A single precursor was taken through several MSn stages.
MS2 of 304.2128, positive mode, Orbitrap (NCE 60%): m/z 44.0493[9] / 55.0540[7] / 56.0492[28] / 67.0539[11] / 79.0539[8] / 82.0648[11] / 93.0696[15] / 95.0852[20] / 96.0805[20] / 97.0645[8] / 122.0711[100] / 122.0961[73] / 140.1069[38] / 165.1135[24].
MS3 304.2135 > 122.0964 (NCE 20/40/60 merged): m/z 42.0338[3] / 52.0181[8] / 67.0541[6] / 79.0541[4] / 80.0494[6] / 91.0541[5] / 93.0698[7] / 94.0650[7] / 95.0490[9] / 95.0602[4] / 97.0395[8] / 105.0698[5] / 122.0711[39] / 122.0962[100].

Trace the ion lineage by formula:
C16H26N5O+ -(C8H14N4O)-> C8H12N+
What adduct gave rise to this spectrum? [M+H]+. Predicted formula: C16H25N5O. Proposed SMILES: O=C(CCC1CCNCC1)N1CCN(c2cnccn2)CC1.
